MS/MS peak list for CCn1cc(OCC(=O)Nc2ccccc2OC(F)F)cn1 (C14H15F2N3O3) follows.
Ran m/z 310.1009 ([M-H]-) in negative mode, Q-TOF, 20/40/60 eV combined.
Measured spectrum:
(108.0459, 18)
(111.0567, 13)
(118.0305, 100)
(120.0461, 18)
(148.0411, 39)
(151.0518, 10)
(260.1041, 65)
(310.1017, 38)
Collision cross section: 167.0
